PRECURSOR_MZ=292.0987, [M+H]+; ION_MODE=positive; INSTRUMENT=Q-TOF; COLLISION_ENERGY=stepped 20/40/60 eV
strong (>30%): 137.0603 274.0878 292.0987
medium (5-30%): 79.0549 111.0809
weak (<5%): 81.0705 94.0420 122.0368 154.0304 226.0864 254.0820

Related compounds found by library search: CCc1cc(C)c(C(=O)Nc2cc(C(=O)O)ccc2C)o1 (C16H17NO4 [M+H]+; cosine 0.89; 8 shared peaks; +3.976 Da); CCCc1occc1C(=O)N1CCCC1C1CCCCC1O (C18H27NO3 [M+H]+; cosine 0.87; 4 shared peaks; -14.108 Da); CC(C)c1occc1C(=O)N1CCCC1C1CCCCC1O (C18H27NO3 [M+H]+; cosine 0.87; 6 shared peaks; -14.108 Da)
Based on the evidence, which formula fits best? C15H14FNO4
Structure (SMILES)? CCc1cc(C)c(C(=O)Nc2cc(C(=O)O)ccc2F)o1
